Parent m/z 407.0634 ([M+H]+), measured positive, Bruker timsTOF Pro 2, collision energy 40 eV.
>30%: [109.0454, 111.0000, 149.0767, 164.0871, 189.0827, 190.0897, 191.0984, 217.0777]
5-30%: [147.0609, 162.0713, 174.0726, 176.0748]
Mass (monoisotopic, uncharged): 406.0554
Empirical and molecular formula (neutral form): C19H16ClFN2O3S
Note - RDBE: 12
Notes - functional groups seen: benzene ring, aryl fluoride, aryl chloride
Translate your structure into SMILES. Cc1ccc(F)cc1C1(c2noc(CS(=O)(=O)c3ccc(Cl)cc3)n2)CC1
